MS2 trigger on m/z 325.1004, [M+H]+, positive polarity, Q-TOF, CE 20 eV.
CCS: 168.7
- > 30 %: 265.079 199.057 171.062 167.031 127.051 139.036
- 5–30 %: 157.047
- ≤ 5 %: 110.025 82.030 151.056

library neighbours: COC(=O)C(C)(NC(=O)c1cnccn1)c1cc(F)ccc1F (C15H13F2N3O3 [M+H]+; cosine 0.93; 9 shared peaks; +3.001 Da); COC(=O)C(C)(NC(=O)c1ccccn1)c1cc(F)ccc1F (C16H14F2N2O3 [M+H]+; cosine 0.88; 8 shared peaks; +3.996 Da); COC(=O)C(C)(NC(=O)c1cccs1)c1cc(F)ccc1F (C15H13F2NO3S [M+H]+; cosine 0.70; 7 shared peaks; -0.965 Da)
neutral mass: 324.0922
formula: C15H14F2N2O4
groups: ester, amide, methoxy, benzene ring, aryl fluoride
smiles: COC(=O)C(C)(NC(=O)c1cc(C)no1)c1cc(F)ccc1F
